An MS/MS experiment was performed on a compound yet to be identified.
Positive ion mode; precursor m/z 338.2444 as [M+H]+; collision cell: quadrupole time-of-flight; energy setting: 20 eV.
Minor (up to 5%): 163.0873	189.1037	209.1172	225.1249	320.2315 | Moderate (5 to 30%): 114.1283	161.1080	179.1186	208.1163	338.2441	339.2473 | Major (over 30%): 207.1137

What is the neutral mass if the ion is [M+H]+? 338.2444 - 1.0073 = 337.2371 Da.
10 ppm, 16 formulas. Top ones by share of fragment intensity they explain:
C11H31N9OS -0.3 ppm, 75%
C18H31N3O3 +1.7 ppm, 86%
C13H32ClN7O +4.3 ppm, 74%
C14H27N9O +9.7 ppm, 17%
We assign C18H31N3O3, which fits the MS/MS peaks best (+1.7 ppm; RDBE = 5).
Fragment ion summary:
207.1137 C11H15N2O2+, loss of C7H17NO
179.1186 C10H15N2O+, loss of C8H17NO2
161.1080 C10H13N2+, loss of C8H19NO3
114.1283 C7H16N+, loss of C11H16N2O3
Portions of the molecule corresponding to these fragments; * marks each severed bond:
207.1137 *C(=O)c1cn(CC)nc1C1CCOCC1
179.1186 *c1cn(CC)nc1C1CCOCC1
114.1283 *NC(CC)C(*)C(C)C
Solution: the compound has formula C18H31N3O3 and SMILES CCC(NC(=O)c1cn(CC)nc1C1CCOCC1)C(O)C(C)C.
